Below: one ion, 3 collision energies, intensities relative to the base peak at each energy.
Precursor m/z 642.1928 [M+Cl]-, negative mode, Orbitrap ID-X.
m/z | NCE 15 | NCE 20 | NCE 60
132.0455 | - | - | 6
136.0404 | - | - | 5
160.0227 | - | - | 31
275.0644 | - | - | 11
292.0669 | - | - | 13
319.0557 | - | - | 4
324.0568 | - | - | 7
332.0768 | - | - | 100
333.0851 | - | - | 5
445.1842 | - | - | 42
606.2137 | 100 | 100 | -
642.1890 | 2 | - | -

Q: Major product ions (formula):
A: 606.2137 C32H31F3N5O2S-; 160.0227 C9H6NS-
Q: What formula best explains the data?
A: C32H32F3N5O2S
Q: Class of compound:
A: Benzenoids > Benzene and substituted derivatives > Anilides
Q: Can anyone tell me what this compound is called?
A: ALW-II-41-27
Q: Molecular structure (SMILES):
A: CCN1CCN(Cc2ccc(NC(=O)c3ccc(C)c(NC(=O)c4cncc(-c5cccs5)c4)c3)cc2C(F)(F)F)CC1
